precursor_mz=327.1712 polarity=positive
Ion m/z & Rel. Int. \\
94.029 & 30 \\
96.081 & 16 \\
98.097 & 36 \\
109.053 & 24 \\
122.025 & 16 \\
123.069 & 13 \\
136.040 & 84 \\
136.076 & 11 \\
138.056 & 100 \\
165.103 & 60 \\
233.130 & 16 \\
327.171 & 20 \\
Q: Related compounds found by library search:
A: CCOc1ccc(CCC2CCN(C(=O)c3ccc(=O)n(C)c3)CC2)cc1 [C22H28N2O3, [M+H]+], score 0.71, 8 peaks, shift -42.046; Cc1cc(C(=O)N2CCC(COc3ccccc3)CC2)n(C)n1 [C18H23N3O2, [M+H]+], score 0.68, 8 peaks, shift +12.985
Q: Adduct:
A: [M+H]+
Q: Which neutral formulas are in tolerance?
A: C16H23FN2O4 (-0.8 ppm), C10H24FN6O3P (+2.4 ppm), C19H22N2O3 (+2.7 ppm), C19H22F4 (-5.6 ppm), C12H27FN4OS2 (+8.9 ppm); 40 CHNOPSFCl formulas within 10 ppm
Q: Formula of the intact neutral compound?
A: C19H22N2O3
Q: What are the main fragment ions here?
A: 165.103 C9H13N2O+; 138.056 C7H8NO2+; 136.040 C7H6NO2+; 98.097 C6H12N+; 94.029 C5H4NO+
Q: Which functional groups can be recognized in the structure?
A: amide, benzene ring, pyridine, piperidine
Q: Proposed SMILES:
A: Cn1cc(C(=O)N2CCC(COc3ccccc3)CC2)ccc1=O
Q: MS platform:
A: Bruker timsTOF Pro 2
Q: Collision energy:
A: 40 eV
Q: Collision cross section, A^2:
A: 188.0
